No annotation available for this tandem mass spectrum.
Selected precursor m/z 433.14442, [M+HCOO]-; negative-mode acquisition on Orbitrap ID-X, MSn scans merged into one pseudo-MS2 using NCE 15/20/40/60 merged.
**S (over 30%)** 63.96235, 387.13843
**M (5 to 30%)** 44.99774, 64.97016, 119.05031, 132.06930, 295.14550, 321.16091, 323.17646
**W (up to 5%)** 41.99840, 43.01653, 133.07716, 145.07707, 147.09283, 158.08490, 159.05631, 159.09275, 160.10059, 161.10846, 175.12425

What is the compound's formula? C20H24N2O4S. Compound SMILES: COc1ccc(CCC(=O)Nc2ccc(N3CCCCS3(=O)=O)cc2)cc1.
